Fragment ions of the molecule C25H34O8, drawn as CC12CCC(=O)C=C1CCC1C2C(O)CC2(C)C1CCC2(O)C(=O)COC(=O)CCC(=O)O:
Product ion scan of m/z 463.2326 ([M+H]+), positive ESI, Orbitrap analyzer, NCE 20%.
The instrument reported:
Big peaks (above 30% of base peak): m/z 159.0798 / 267.1755 / 309.1863 / 327.1967 / 345.2069
Mid-size peaks (5-30%): m/z 291.1749
